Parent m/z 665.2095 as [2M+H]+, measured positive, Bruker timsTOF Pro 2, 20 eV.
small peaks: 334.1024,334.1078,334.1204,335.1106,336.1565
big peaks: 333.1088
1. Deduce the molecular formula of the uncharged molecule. C16H16N2O6
2. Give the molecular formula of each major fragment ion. 333.1088 C16H17N2O6+
3. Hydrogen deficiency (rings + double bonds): 10
